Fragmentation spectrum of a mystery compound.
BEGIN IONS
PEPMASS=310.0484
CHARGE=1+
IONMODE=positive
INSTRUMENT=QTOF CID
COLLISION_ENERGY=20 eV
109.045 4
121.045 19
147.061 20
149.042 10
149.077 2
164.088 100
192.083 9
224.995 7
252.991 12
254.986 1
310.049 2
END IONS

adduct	[M+H]+
precursor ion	C13H13FN3OS2+
fragments	252.991 C10H6FN2OS2+, 164.088 C10H11FN+, 121.045 C8H6F+
diagnostic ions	109.045 = fluorobenzyl
formula	C13H12FN3OS2
rdbe	9
smiles	O=C(NC1CC1)C(Sc1nncs1)c1ccc(F)cc1
